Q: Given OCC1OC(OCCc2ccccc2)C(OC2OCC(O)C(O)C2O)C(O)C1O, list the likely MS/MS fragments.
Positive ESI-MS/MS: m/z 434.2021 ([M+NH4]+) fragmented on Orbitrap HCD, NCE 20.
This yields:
73.0283:23[C3H5O2+] 85.0284:41[C4H5O2+] 97.0284:26[C5H5O2+] 105.0700:6[C8H9+] 115.0390:60[C5H7O3+] 127.0389:31[C6H7O3+] 133.0495:25[C5H9O4+] 145.0496:100[C6H9O4+] 150.0762:15 163.0603:40[C6H11O5+] 201.0912:8[C13H13O2+] 223.0606:9 241.0711:12[C11H13O6+] 259.0814:12[C11H15O7+] 285.1337:28[C14H21O6+] 295.1030:15[C11H19O9+]
